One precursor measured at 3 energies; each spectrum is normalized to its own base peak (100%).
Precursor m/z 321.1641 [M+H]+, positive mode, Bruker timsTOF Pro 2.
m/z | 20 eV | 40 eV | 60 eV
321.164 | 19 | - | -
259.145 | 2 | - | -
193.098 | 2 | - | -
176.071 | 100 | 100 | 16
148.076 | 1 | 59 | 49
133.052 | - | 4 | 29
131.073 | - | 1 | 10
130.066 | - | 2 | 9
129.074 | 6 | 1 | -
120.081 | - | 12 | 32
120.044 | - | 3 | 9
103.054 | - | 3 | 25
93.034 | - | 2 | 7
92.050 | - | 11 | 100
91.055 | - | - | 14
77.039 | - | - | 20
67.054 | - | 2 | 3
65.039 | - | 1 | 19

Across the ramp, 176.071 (C10H10NO2+) is the base peak at the low end and 92.050 (C6H6N+) at the high end.
Can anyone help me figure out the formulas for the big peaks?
176.071 C10H10NO2+, 148.076 C9H10NO+, 133.052 C8H7NO+, 120.081 C8H10N+, 92.050 C6H6N+, 77.039 C6H5+, 65.039 C5H5+
Based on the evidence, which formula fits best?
C17H24N2O2S
Top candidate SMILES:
CCSC1CCCC1NC(=O)c1cccc(NC(=O)CC)c1
Substance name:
N-[2-(ethylsulfanyl)cyclopentyl]-3-propanamidobenzamide
